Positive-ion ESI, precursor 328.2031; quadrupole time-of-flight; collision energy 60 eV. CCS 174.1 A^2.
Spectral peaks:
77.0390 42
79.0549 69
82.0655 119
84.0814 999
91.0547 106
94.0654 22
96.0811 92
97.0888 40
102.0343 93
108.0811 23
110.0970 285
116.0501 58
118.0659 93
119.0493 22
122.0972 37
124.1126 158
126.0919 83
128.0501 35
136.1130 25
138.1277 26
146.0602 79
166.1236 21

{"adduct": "[M+H]+", "precursor_ion": "C19H26N3O2+", "fragments": "124.1126 C8H14N+; 118.0659 C8H8N+; 110.0970 C7H12N+; 102.0343 C7H4N+; 96.0811 C6H10N+; 91.0547 C7H7+; 84.0814 C5H10N+; 82.0655 C5H8N+", "formula": "C19H25N3O2", "rdbe": "9", "smiles": "CC(Oc1cccc(C#N)c1)C(=O)N1CCCC1C1CCCN1C"}
